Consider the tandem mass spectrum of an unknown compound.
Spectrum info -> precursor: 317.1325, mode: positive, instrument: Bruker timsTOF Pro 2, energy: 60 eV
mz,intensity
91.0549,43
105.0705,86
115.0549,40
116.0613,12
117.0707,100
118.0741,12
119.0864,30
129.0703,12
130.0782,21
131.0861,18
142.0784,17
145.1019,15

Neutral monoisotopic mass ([M+H]+): 317.1325 - 1.0073 = 316.1252 Da
Taking C17H20N2O2S from the 52 candidates at 10 ppm (+2.1 ppm error, RDBE 9).
Observed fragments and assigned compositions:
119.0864 C9H11+, loss of C8H10N2O2S
117.0707 C9H9+, loss of C8H12N2O2S
115.0549 C9H7+, loss of C8H14N2O2S
105.0705 C8H9+, loss of C9H12N2O2S
91.0549 C7H7+, loss of C10H14N2O2S
Each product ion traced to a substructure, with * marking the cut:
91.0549 *c1ccc(C)cc1
Thus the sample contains 4-(4-methylphenyl)-N-[(1,3-thiazol-2-yl)methyl]oxane-4-carboxamide (C17H20N2O2S), drawn as Cc1ccc(C2(C(=O)NCc3nccs3)CCOCC2)cc1.
Caveat: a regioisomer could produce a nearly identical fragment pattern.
